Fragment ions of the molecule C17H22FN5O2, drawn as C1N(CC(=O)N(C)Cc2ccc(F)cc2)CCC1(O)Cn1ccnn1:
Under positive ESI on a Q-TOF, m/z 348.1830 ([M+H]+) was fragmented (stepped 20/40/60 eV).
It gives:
'82.0658' '5', '83.0297' '3', '84.0451' '3', '96.0814' '18', '98.0607' '5', '109.0456' '42', '112.0765' '33', '153.1033' '33', '163.0990' '3', '181.1092' '87', '261.1406' '10', '348.1830' '100'
Ion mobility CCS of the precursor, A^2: 182.4
